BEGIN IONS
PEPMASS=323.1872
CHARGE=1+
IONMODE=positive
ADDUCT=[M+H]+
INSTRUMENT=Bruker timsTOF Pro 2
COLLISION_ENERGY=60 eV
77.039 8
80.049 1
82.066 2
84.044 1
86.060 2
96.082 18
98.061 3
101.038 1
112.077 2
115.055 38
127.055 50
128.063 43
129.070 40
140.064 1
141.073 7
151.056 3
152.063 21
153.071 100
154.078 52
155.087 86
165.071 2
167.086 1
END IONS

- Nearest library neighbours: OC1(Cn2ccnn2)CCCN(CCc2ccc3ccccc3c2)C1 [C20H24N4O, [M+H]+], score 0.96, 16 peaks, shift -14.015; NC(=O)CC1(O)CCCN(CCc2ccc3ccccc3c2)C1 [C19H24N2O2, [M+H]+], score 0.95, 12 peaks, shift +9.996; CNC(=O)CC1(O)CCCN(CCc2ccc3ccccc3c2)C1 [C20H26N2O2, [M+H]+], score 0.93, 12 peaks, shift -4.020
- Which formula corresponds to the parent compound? C19H22N4O
- Which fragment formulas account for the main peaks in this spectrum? 155.087 C12H11+, 154.078 C12H10+, 153.071 C12H9+, 128.063 C10H8+, 127.055 C10H7+
- Do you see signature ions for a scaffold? 77.039 = phenyl
- Deduced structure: OC1(Cn2ccnn2)CCN(CCc2ccc3ccccc3c2)C1
- Proper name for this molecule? 1-[2-(naphthalen-2-yl)ethyl]-3-[(1H-1,2,3-triazol-1-yl)methyl]pyrrolidin-3-ol
